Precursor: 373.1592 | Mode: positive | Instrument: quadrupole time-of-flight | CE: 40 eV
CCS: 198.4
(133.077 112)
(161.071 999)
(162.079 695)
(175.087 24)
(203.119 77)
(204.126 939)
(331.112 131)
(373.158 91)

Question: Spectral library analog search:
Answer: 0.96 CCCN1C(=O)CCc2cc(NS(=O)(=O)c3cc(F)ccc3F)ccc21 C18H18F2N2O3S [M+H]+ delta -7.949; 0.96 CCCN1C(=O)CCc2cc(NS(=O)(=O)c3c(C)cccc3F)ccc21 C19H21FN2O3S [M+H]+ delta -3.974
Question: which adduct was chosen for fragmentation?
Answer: [M+H]+
Question: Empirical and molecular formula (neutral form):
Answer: C20H24N2O3S
Question: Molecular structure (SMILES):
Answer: CCCN1C(=O)CCc2cc(NS(=O)(=O)c3ccc(C)c(C)c3)ccc21
